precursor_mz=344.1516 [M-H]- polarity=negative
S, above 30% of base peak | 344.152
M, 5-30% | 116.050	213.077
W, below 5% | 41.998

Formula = C20H19N5O
Fragments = 213.077 C11H9N4O-, 116.050 C8H6N-
Smiles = Cn1nccc1-c1ccc(CNC(=O)Cn2ccc3ccccc32)cn1
Instrument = Orbitrap ID-X
Collision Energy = 20% (normalized)
